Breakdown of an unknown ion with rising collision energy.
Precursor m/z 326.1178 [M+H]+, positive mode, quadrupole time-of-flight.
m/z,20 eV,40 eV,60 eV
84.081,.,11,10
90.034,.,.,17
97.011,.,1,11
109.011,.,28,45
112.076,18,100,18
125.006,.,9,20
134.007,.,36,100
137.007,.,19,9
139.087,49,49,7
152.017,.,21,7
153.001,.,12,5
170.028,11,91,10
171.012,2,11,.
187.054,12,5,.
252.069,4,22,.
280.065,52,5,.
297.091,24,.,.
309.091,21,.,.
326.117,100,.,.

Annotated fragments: 309.091 C14H17N2O4S+, 297.091 C13H17N2O4S+, 280.065 C13H14NO4S+, 252.069 C12H14NO3S+, 187.054 C7H11N2O2S+, 170.028 C7H8NO2S+, 153.001 C7H5O2S+, 152.017 C7H6NOS+
What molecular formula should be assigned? C14H19N3O4S
Which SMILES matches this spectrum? CC1(C(=O)NCc2ccccc2S(N)(=O)=O)CCC(=O)NC1
